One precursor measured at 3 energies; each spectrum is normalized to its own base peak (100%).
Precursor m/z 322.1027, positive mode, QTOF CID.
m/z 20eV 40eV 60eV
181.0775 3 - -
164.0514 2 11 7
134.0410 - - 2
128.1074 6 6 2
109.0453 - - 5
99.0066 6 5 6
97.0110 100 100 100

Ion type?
[M+H]+
Fragment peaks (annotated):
164.0514 C9H7FNO+; 97.0110 C5H5S+
Neutral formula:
C15H16FN3O2S
Proposed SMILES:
Cc1c(F)cc(C(N)=O)cc1NCC(=O)NCc1cccs1
